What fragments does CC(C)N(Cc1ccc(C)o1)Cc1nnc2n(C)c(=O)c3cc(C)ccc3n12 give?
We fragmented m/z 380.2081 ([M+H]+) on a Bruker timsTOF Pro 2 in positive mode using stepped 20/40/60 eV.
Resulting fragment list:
Dominant, above 30% of base peak: 286.167	215.094	95.050. Intermediate, 5-30%: 227.094. Minor, below 5%: 200.070	166.123	159.057	158.061	146.061	130.066.
CCS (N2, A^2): 191.2
